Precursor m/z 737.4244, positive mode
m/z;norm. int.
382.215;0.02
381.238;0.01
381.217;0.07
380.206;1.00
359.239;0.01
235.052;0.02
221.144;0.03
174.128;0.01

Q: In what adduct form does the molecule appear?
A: [2M+Na]+
Q: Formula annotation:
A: C19H27N5O2
Q: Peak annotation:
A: 380.206 C19H27N5NaO2+
Q: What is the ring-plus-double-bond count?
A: 9
Q: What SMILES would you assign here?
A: CCn1cc(C(=O)N2CCC(n3cc(C)cn3)C2)c(C2CCOCC2)n1
Q: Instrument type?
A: Bruker timsTOF Pro 2
Q: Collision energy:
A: 60 eV
Q: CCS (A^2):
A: 270.7
